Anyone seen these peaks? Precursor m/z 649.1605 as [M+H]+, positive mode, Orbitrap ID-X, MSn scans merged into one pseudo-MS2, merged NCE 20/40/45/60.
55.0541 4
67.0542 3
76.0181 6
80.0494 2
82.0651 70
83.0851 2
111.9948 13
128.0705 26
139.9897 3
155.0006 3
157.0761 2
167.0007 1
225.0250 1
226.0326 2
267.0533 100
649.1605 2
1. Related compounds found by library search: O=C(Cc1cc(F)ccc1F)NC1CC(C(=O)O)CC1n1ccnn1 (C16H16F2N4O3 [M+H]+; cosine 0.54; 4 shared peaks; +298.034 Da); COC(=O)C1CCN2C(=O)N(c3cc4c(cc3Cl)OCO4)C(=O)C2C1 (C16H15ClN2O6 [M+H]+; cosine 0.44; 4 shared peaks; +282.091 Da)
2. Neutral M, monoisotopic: 648.1511
3. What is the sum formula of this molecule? C29H34Cl2N6O3S2
4. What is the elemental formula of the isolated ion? C29H35Cl2N6O3S2+
5. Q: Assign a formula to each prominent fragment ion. 267.0533 C12H12ClN2O3+; 155.0006 C6H4ClN2O+; 139.9897 C6H3ClNO+; 128.0705 C6H10NO2+; 111.9948 C5H3ClN+; 82.0651 C5H8N+; 76.0181 C5H2N+; 55.0541 C4H7+
6. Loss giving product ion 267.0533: C17H23ClN4S2
7. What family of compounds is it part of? Piperazines
8. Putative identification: Avatrombopag
9. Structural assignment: O=C(Nc1nc(-c2cc(Cl)cs2)c(N2CCN(C3CCCCC3)CC2)s1)c1cnc(N2CCC(C(=O)O)CC2)c(Cl)c1
